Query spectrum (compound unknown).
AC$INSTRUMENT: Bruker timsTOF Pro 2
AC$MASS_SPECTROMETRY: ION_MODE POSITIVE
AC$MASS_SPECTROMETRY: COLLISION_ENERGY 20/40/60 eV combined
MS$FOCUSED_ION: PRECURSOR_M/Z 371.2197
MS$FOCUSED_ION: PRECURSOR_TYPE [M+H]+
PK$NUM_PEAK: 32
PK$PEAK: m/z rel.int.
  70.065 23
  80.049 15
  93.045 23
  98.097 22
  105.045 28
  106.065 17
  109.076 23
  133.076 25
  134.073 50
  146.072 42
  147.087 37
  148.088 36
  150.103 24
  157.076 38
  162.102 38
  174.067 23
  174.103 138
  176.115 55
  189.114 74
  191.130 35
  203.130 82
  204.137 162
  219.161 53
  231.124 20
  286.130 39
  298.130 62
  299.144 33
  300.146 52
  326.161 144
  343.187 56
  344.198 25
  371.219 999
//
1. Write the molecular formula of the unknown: C19H26N6O2
2. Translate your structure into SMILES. o1cc2c(n1)CCN(C(=O)c1nc(C)c(C)c(N3CCC(N(C)C)C3)n1)C2
